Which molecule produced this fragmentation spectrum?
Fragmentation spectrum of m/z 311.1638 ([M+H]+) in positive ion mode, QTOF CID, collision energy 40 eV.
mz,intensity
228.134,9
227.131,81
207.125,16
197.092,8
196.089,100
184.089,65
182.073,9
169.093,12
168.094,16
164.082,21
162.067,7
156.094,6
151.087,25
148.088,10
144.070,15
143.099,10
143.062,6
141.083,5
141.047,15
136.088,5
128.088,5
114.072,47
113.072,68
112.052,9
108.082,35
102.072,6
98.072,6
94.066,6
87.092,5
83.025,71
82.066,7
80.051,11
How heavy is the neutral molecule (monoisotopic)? 310.1554. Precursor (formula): C13H20FN6O2+. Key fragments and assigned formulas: 227.131 C10H16FN4O+; 196.089 C9H11FN3O+; 184.089 C8H11FN3O+. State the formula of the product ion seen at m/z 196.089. C9H11FN3O+. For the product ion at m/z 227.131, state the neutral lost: C3H4N2O. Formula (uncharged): C13H19FN6O2. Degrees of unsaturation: 7. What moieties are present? tertiary amine; pyrrolidine. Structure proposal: Cc1noc(CN(C)CC2CC(F)CN2c2nnc(C)o2)n1.
